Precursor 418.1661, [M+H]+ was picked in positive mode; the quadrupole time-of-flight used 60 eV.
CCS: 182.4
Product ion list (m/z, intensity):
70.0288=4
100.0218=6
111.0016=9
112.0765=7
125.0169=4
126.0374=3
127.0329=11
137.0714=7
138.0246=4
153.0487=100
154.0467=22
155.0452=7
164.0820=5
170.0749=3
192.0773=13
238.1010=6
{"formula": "C18H23N7O3S", "rdbe": "11", "groups": "amide; aniline nitrogen; piperazine; imidazole; thiazole; pyrimidine", "smiles": "Cn1c(=O)c2c(ncn2CCCC(=O)N2CCN(c3nccs3)CC2)n(C)c1=O", "name": "1,3-dimethyl-7-{4-oxo-4-[4-(1,3-thiazol-2-yl)piperazin-1-yl]butyl}-2,3,6,7-tetrahydro-1H-purine-2,6-dione"}
